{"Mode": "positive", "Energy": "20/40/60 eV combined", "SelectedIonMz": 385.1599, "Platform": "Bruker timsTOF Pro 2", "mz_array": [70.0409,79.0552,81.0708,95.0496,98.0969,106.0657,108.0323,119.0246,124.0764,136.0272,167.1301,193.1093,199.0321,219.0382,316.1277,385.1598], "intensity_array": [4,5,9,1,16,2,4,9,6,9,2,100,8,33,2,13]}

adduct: [M+H]+
formula: C16H19F3N6O2
smiles: c1ncn(CC2CCN(C(=O)Nc3ccc(OCC(F)(F)F)nc3)CC2)n1
name: 4-[(1H-1,2,4-triazol-1-yl)methyl]-N-[6-(2,2,2-trifluoroethoxy)pyridin-3-yl]piperidine-1-carboxamide
